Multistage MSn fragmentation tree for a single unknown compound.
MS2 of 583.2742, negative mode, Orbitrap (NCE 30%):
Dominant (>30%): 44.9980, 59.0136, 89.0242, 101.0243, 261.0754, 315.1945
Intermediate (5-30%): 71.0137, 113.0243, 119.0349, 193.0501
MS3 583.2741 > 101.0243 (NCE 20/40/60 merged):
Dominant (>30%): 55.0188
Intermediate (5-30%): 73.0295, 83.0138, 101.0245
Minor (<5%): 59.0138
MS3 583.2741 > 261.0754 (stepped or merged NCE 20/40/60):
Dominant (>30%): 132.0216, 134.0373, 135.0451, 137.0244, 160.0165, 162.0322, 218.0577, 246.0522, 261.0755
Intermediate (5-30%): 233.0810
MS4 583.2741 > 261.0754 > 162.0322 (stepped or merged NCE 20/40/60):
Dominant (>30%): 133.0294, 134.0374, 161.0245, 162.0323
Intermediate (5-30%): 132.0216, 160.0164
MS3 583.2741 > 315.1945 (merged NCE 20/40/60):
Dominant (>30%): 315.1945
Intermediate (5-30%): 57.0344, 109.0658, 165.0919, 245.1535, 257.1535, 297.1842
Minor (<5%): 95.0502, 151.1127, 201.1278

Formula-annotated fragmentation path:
C29H43O12- -(C25H38O9)-> C4H5O3-
C29H43O12- -(C9H16O9)-> C20H27O3-
ADDUCT	[M+HCOO]-
FORMULA	C28H42O10
CLASS	Prenol lipids / Terpene glycosides
SMILES	C(OC1OC(CO)C(O)C(O)C1O)C1=CC2C(O)C(C)CC2(OC(C)=O)C(=O)C(C)=CC2C(CC1)C2(C)C
